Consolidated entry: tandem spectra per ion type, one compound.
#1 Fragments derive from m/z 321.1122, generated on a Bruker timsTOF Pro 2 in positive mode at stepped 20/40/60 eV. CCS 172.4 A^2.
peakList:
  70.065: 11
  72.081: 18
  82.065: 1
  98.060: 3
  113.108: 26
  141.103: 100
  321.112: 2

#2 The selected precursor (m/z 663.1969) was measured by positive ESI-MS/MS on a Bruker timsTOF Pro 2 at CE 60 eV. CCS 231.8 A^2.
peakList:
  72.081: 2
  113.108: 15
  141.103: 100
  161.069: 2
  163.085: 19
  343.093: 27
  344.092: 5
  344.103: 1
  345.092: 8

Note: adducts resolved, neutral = 320.1049 from 321.1122 as [M+H]+; 320.1038 from 663.1969 as [2M+Na]+.
formula: C15H17ClN4O2
fragments: from the [M+H]+ precursor, 141.103 C7H13N2O+; 113.108 C6H13N2+; 98.060 C5H8NO+; 72.081 C4H10N+; 70.065 C4H8N+
smiles: CN1CCC(N(C)Cc2nc(-c3cccc(Cl)c3)no2)C1=O
name: 3-({[3-(3-chlorophenyl)-1,2,4-oxadiazol-5-yl]methyl}(methyl)amino)-1-methylpyrrolidin-2-one
